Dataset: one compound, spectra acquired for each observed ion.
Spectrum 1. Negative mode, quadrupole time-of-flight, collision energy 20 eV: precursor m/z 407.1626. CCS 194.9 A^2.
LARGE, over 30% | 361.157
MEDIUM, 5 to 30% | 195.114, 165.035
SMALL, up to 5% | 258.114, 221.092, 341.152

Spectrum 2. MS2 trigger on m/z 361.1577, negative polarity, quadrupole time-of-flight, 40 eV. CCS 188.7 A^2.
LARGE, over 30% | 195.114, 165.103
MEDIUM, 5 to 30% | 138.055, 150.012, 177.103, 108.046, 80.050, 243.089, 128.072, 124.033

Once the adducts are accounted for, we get 362.1644 from 407.1626 as [M+HCOO]-; 362.1650 from 361.1577 as [M-H]-.
Candidate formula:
C19H23FN2O4
Identify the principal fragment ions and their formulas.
from the [M-H]- precursor, 195.114 C10H15N2O2-; 177.103 C10H13N2O-; 165.103 C9H13N2O-; 150.012 C8H3FO2-; 138.055 C7H8NO2-
Output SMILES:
COc1ccc(CC(=O)N2C(C(=O)NC3CC3)CC3OCCC32)c(F)c1
